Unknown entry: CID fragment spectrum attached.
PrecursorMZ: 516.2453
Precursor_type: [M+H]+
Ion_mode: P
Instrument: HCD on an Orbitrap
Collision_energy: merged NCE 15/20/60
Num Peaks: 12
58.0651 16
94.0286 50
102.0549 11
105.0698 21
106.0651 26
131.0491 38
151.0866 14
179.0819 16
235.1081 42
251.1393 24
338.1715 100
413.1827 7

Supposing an [M+H]+ ion, M works out to 516.2453 - 1.0073 = 515.2380 Da.
Against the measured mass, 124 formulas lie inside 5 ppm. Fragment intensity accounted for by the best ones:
C25H33N5O7 0.0 ppm, 100%
C16H35FN9O7P -0.2 ppm, 90%
C24H39FN3O4PS -0.5 ppm, 100%
C25H39ClFN3O3S -0.9 ppm, 100%
C20H34ClN9O5 +1.7 ppm, 100%
Equal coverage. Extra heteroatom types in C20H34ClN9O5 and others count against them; C25H33N5O7 stands (0.0 ppm, RDBE 12).
Fragment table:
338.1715 C16H24N3O5+, loss of C9H10N2O2
251.1393 C13H19N2O3+, loss of C12H15N3O4
235.1081 C12H15N2O3+, loss of C13H19N3O4
179.0819 C9H11N2O2+, loss of C16H23N3O5
131.0491 C9H7O+, loss of C16H27N5O6
106.0651 C7H8N+, loss of C18H26N4O7
105.0698 C8H9+, loss of C17H25N5O7
94.0286 C5H4NO+, loss of C20H30N4O6
58.0651 C3H8N+, loss of C22H26N4O7
Substructure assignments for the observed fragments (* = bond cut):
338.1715 *NC(CO)C(=O)NC(CC(=O)NC(CC)C(=O)O)c1ccccc1
251.1393 *NC(CC(=O)NC(CC)C(=O)O)c1ccccc1
179.0819 *C(=O)C(CC)NC(=O)c1ccc[nH]1
131.0491 *C(=O)CC(*)c1ccccc1
So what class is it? Hybrid peptides
The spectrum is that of Asterinin D, C25H33N5O7, SMILES CCC(NC(=O)CC(NC(=O)C(CO)NC(=O)C(CC)NC(=O)c1ccc[nH]1)c1ccccc1)C(=O)O.
